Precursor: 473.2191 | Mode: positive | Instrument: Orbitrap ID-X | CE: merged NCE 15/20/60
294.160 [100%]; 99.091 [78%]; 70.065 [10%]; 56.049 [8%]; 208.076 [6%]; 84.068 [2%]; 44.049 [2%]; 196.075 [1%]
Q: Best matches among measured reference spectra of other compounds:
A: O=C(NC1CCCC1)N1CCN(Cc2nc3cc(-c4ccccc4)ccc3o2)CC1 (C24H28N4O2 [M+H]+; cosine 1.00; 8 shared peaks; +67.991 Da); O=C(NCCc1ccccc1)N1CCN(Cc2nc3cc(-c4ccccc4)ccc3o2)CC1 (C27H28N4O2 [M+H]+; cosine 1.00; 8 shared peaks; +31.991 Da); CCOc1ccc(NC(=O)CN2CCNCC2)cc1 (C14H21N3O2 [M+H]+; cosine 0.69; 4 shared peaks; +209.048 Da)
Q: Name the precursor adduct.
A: [M+H]+
Q: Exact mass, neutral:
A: 472.2111
Q: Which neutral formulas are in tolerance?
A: C23H37Cl2F3O2 (-0.9 ppm), C19H35ClF6N2S (+1.0 ppm), C27H28N4O4 (+1.6 ppm), C24H35ClF2N2OS (-1.8 ppm); 106 CHNOPSFCl formulas within 5 ppm
Q: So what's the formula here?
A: C27H28N4O4
Q: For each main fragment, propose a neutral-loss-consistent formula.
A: 294.160 C18H20N3O+, 208.076 C14H10NO+, 99.091 C5H11N2+, 70.065 C4H8N+, 56.049 C3H6N+
Q: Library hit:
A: N-(2,4-dimethoxyphenyl)-4-[(5-phenyl-1,3-benzoxazol-2-yl)methyl]piperazine-1-carboxamide
Q: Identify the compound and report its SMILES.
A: COc1ccc(NC(=O)N2CCN(Cc3nc4cc(-c5ccccc5)ccc4o3)CC2)c(OC)c1
